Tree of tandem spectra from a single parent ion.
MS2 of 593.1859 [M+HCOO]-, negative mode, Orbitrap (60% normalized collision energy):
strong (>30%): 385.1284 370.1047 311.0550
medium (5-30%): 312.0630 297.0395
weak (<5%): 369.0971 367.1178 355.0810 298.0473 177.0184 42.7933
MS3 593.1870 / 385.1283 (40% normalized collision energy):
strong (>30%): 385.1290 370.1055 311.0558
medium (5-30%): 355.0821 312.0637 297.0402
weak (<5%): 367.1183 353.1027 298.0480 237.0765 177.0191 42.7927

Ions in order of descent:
C28H33O14-, minus C7H12O7 gives C21H21O7-
Formula: C27H32O12
Class: Phenylpropanoids and polyketides > Flavonoids
Smiles: c1(O)c(-c2ccc(OC)cc2)oc2c(CCC(C)(C)O)c(OC3OC(CO)C(O)C(O)C3O)cc(O)c2c1=O
Name: Maohuoside A
